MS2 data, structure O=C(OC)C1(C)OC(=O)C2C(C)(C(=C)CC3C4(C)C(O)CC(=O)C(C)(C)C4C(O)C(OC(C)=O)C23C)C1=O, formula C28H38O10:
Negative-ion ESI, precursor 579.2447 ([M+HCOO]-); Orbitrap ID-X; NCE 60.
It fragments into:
Mz: 44.998 intensity: 100 | Mz: 55.019 intensity: 6 | Mz: 59.013 intensity: 38 | Mz: 127.040 intensity: 5 | Mz: 187.076 intensity: 13 | Mz: 389.194 intensity: 7 | Mz: 401.196 intensity: 6 | Mz: 418.198 intensity: 17
